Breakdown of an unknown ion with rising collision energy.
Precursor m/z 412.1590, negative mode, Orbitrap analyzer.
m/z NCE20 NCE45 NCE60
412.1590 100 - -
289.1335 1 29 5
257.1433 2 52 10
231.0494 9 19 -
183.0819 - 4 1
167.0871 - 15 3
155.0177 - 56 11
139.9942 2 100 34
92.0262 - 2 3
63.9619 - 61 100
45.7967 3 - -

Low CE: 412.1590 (C23H26NO4S-) most intense. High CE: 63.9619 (O2S-) most intense.
adduct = [M-H]-
fragments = 257.1433 C16H19NO2-, 231.0494 C13H11O2S-, 155.0177 C7H7O2S-, 139.9942 C6H4O2S-, 63.9619 O2S-
formula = C23H27NO4S
smiles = CC1(CNC(=O)c2cccc(S(=O)(=O)Cc3ccccc3)c2)CCOC1C1CC1
